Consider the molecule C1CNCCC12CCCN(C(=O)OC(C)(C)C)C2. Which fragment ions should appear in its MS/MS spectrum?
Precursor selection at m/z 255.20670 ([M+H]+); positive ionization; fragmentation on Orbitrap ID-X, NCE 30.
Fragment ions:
57.06984	44	C4H9+
126.12766	89	C8H16N+
138.12771	66	C9H16N+
155.15422	999	C9H19N2+
199.14422	171	C10H19N2O2+
